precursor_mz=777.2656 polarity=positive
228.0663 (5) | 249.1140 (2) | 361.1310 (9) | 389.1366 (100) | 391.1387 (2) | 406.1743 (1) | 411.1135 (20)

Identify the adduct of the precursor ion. [2M+H]+. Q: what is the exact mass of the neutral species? 388.1284. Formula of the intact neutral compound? C20H16N6O3. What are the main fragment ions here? 389.1366 C20H17N6O3+; 228.0663 C13H10NO3+. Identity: N-(2-methyl-5-{[3-(1H-1,2,3,4-tetrazol-1-yl)phenyl]carbamoyl}phenyl)furan-2-carboxamide. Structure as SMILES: Cc1ccc(C(=O)Nc2cccc(-n3cnnn3)c2)cc1NC(=O)c1ccco1. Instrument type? Bruker timsTOF Pro 2. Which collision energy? 20 eV. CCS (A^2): 277.5.
